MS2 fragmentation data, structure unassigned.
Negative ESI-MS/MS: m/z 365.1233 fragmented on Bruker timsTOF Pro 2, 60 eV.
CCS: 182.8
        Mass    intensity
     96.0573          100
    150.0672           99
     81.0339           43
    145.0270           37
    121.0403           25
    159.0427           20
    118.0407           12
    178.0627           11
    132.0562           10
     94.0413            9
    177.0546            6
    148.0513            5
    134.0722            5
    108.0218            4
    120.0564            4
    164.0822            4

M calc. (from [M-H]-): 365.1233 + 1.0073 = 366.1306 Da
99 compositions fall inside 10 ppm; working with C17H17F3N4O2 (+0.6 ppm; RDBE 10).
The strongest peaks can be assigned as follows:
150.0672 C7H8N3O-, loss of C10H8F3NO
145.0270 C7H4F3-, loss of C10H12N4O2
121.0403 C6H5N2O-, loss of C11H11F3N2O
96.0573 C4H6N3-, loss of C13H10F3NO2
81.0339 C5H5O-, loss of C12H11F3N4O
Substructures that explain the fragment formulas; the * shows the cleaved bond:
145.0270 *c1cccc(C(F)(F)F)c1
96.0573 *Nc1ccnn1C
Structure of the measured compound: N-(1-methyl-1H-pyrazol-5-yl)-5-oxo-1-{[3-(trifluoromethyl)phenyl]methyl}pyrrolidine-3-carboxamide, C17H17F3N4O2, Cn1nccc1NC(=O)C1CC(=O)N(Cc2cccc(C(F)(F)F)c2)C1.
